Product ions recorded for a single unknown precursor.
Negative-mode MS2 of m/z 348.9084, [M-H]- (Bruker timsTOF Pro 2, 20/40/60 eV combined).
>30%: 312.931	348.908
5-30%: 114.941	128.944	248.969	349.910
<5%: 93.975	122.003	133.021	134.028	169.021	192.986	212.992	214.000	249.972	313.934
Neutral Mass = 349.9154
Precursor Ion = C11H4Cl2FN2O2S2-
Fragments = 312.931 C11H3ClFN2O2S2-, 114.941 C4ClS-
Neutral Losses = ClH (hydrogen chloride) to 312.931
Formula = C11H5Cl2FN2O2S2
Rdbe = 9
Groups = aniline nitrogen; nitrile; sulfonamide; benzene ring; thiophene; aryl fluoride; aryl chloride
Smiles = N#Cc1cc(F)ccc1NS(=O)(=O)c1cc(Cl)sc1Cl
Name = 2,5-dichloro-N-(2-cyano-4-fluorophenyl)thiophene-3-sulfonamide
